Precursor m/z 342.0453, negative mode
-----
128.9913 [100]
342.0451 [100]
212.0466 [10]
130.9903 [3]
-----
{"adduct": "[M-H]-", "candidate_formulas": "C17H11ClFN3O2 (+0.6 ppm), C10H13N7O3S2 (+1.3 ppm), C14H9N5O6 (-7.9 ppm), C13H17Cl2F2NO3 (-8.1 ppm), C8H14ClF4N3O5 (-9.4 ppm); 100 CHNOPSFCl formulas within 10 ppm", "formula": "C17H11ClFN3O2", "fragments": "212.0466 C11H6N3O2-, 128.9913 C6H3ClF-", "rdbe": "13", "smiles": "O=C(Nc1cccc(Oc2cnccn2)c1)c1cc(Cl)ccc1F", "instrument": "Bruker timsTOF Pro 2", "collision_energy": "20 eV", "ccs": "182.2"}
